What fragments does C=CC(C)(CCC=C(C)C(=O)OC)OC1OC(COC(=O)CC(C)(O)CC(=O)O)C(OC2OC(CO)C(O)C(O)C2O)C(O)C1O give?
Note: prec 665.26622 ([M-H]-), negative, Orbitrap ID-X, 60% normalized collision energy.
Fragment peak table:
# > 30 %
57.03424 [C3H5O-], 59.01351 [C2H3O2-], 71.01351 [C3H3O2-], 85.02927 [C4H5O2-], 101.02416 [C4H5O3-]
# 5–30 %
73.02917 [C3H5O2-], 83.01361 [C4H3O2-], 89.02419 [C3H5O3-], 95.04993 [C6H7O-], 113.02415 [C5H5O3-], 125.02460 [C6H5O3-]
